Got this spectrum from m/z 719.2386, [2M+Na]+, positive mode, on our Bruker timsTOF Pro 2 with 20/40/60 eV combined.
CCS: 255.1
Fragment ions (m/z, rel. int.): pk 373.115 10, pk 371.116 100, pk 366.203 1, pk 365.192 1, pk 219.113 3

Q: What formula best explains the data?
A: C16H20N4O3S
Q: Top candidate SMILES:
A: C(C)CC(=O)N1CCCC1C(=O)NCc1noc(-c2cccs2)n1
